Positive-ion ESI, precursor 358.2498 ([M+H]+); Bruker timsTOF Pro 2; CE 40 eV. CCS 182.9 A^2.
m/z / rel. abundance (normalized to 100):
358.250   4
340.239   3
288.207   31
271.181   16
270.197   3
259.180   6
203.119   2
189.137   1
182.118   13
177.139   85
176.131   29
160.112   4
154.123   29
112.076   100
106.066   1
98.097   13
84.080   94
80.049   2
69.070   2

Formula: C21H31N3O2
Smiles: CC(C)C(=O)N1CCCC(C(=O)N2CCCCCC2c2ccncc2)C1
